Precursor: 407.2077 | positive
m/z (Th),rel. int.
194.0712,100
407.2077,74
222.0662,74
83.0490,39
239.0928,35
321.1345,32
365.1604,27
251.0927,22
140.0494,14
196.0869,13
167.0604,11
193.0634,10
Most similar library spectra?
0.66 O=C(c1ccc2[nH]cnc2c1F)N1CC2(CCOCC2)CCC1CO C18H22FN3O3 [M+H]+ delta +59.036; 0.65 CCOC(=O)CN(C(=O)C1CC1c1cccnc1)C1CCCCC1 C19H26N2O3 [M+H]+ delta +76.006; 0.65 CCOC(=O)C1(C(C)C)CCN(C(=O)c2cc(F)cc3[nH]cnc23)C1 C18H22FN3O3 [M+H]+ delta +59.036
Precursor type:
[M+H]+
Monoisotopic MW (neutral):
406.2005
So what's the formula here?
C23H26N4O3
Identify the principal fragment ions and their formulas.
365.1604 C20H21N4O3+, 321.1345 C18H17N4O2+, 222.0662 C13H8N3O+, 194.0712 C12H8N3+, 83.0490 C5H7O+
Losses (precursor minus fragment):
C3H6 (propene) to 365.1604
Predicted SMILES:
C1CC2(CCN1C(=O)c1cccc(-c3nc4cccnc4n3C(C)C)c1)OCCO2
Which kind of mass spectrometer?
Orbitrap ID-X, MSn scans merged into one pseudo-MS2
Collision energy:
NCE 20/40/45/60 merged
